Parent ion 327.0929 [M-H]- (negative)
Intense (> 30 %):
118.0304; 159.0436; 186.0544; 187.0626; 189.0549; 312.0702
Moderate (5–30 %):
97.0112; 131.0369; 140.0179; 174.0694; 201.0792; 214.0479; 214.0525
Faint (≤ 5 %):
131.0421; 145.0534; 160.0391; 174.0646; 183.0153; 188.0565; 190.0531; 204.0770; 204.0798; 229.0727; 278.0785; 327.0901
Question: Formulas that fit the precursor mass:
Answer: C11H11F3N8O (-1.9 ppm), C16H16N4O2S (+2.4 ppm), C20H18ClFO (-8.7 ppm); 74 CHNOPSFCl formulas within 10 ppm
Question: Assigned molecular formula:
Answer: C16H16N4O2S
Question: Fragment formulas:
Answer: 312.0702 C15H12N4O2S-, 201.0792 C10H9N4O-, 187.0626 C9H7N4O-, 140.0179 C6H6NOS-, 97.0112 C5H5S-
Question: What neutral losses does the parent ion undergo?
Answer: CH3 (a methyl radical) to 312.0702
Question: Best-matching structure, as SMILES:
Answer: COc1ccc(-c2nc(CNC(=O)c3ccc(C)s3)n[nH]2)cc1
Question: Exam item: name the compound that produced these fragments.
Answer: N-{[5-(4-methoxyphenyl)-1H-1,2,4-triazol-3-yl]methyl}-5-methylthiophene-2-carboxamide
Question: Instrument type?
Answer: Bruker timsTOF Pro 2
Question: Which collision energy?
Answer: 40 eV
Question: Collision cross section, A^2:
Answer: 187.9
